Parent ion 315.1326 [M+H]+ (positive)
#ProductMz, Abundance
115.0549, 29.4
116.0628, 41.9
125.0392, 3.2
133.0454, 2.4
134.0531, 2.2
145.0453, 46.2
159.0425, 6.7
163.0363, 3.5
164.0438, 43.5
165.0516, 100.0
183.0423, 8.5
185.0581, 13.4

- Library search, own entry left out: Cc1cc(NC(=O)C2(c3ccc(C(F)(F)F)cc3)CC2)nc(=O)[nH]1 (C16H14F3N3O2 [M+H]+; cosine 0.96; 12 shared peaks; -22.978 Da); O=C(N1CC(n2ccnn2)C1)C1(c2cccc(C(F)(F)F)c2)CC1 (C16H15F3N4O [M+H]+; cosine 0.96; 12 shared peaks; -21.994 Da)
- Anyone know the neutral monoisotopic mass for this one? 314.1242
- Molecular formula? C15H17F3N2O2
- MS2 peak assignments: 185.0581 C10H8F3+, 183.0423 C10H6F3+, 165.0516 C10H7F2+, 159.0425 C8H6F3+, 145.0453 C10H6F+
- Mass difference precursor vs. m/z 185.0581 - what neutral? C5H10N2O2
- Substructure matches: amide; benzene ring; trifluoromethyl
- Candidate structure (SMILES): CCNC(=O)CNC(=O)C1(c2cccc(C(F)(F)F)c2)CC1
- Exam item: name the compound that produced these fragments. N-ethyl-2-({1-[3-(trifluoromethyl)phenyl]cyclopropyl}formamido)acetamide
- Which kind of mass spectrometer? Bruker timsTOF Pro 2
- CE: 60 eV
